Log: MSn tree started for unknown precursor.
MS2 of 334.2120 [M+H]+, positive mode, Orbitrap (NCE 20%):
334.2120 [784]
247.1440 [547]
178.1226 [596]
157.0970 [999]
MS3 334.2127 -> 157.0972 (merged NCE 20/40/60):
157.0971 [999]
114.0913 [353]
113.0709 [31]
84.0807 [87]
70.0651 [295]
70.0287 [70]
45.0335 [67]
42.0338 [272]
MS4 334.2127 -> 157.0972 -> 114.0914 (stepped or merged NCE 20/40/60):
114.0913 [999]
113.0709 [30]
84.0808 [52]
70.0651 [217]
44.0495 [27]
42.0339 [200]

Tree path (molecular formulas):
C18H28N3O3+ -(C11H15NO)-> C7H13N2O2+ -(CHNO)-> C6H12NO+
1. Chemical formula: C18H27N3O3
2. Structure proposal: O=C(NCCN1CCOCC1)N1CCCOC(c2ccccc2)C1
